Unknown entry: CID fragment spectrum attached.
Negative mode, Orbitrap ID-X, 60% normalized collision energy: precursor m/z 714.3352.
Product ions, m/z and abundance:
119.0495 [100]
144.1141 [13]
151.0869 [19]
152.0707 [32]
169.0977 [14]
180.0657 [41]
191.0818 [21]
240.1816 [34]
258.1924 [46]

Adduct [M+Cl]- -> M = 714.3352 - 34.9694 = 679.3658 Da
Against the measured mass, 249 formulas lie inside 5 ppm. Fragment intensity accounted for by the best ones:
C33H52Cl2FN9O +0.3 ppm, 100%
C31H53N9O4S2 -0.6 ppm, 100%
C30H49N9O9 +0.7 ppm, 100%
Rather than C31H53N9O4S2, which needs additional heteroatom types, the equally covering C30H49N9O9 is selected (+0.7 ppm, RDBE 11).
Formulas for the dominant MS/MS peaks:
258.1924 C11H24N5O2-, loss of C19H25ClN4O7
144.1141 C6H14N3O-, loss of C24H35ClN6O8
119.0495 C8H7O-, loss of C22H42ClN9O8
Fragment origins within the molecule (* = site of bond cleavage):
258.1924 *CCCC(NC(=O)C(N)CCCN=C(N)N)C(*)=O
144.1141 *NC(=O)C(CCCCN)N*
119.0495 *C(*)Cc1ccc(O)cc1
Result: Thymopentin | C30H49N9O9 | CC(C)C(NC(=O)C(CC(=O)O)NC(=O)C(CCCCN)NC(=O)C(N)CCCN=C(N)N)C(=O)NC(Cc1ccc(O)cc1)C(=O)O
Because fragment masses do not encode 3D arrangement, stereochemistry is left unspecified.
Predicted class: Amino acids, peptides, and analogues
